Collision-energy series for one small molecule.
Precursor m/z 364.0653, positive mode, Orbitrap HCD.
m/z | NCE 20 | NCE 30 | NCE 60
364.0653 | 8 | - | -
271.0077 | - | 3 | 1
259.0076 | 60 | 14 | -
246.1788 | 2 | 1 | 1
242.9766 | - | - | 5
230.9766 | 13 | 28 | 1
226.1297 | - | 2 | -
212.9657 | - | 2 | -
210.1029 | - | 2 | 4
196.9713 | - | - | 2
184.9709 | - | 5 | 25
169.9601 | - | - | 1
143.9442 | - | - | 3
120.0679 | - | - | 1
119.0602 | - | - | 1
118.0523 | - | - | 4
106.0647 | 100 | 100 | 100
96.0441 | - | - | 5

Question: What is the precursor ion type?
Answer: [M+H]+
Question: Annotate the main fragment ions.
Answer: 259.0076 C9H12BrN2O2+, 230.9766 C7H8BrN2O2+, 184.9709 C6H6BrN2+, 106.0647 C7H8N+
Question: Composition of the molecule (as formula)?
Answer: C16H18BrN3O2
Question: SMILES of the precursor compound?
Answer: c1(CCN(C)c2ccc(Br)c(C(=O)OCC)n2)ccccn1
